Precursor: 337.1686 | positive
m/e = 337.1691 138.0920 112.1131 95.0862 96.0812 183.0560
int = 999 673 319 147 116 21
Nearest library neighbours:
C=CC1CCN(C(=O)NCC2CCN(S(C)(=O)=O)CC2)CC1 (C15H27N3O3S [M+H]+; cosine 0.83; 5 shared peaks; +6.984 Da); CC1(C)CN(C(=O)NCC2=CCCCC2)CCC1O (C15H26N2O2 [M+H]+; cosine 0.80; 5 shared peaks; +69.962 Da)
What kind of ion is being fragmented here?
[M+H-CH3OH]+
Which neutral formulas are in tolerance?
C19H29ClN2O3 (+2.4 ppm), C17H25F5N2O (-3.2 ppm), C13H27F2N6O2P (-7.0 ppm), C19H26F2N2O3 (-9.8 ppm); 59 CHNOPSFCl formulas within 10 ppm
Neutral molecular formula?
C19H29ClN2O3
Peak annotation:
138.0920 C8H12NO+, 112.1131 C7H14N+, 96.0812 C6H10N+, 95.0862 C7H11+
What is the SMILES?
CCOc1ccc(Cl)cc1CCNC(=O)N1CCCC(C)(OC)CC1
MS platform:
Bruker timsTOF Pro 2
Which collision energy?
20 eV
CCS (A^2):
173.6
